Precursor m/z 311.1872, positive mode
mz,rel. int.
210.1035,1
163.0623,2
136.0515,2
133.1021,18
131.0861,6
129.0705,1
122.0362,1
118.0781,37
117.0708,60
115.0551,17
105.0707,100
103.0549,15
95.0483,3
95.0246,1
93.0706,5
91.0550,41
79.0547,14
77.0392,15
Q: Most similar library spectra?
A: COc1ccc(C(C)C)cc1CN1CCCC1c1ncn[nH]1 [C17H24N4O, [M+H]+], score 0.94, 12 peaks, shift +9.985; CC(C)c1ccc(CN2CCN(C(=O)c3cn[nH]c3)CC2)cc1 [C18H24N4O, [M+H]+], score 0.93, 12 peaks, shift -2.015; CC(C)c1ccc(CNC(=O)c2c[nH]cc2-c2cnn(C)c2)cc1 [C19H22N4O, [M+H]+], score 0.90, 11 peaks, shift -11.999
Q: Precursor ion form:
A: [M+H]+
Q: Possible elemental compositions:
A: C18H22N4O (+1.8 ppm), C10H26N6O3S (+3.9 ppm), C17H27ClN2O (-4.1 ppm); 24 CHNOPSFCl formulas within 10 ppm
Q: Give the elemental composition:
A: C18H22N4O
Q: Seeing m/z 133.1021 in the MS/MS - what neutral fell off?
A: C8H10N4O
Q: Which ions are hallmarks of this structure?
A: 91.0550 = benzyl/tropylium, 77.0392 = phenyl
Q: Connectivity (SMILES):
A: CC(C)c1ccc(CN(C(=O)c2cncnc2N)C2CC2)cc1
Q: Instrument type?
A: Bruker timsTOF Pro 2
Q: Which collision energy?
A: 60 eV
Q: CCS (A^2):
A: 180.6
